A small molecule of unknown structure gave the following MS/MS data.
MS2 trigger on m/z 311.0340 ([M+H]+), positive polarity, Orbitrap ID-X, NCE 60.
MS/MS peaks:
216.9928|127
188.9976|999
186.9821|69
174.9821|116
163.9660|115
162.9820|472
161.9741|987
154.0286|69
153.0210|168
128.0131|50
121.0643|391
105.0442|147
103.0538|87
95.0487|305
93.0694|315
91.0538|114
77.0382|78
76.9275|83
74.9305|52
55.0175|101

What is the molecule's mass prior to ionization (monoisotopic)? 310.0276
Precursor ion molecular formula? C14H13Cl2N2O2+
Q: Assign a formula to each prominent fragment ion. 188.9976 C7H7Cl2N2+, 162.9820 C5H5Cl2N2+, 161.9741 C8HClNO+, 121.0643 C8H9O+, 93.0694 C7H9+
Identify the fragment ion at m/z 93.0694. C7H9+
Precursor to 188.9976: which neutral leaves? C7H6O2
Formula: C14H12Cl2N2O2
In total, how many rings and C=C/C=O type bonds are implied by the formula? 9
Which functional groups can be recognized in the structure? amide, benzene ring, pyridine, aryl chloride
Give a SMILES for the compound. CC(Oc1ccccc1)C(=O)Nc1ncc(Cl)cc1Cl
Proper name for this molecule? N-(3,5-dichloro-2-pyridinyl)-2-phenoxypropanamide
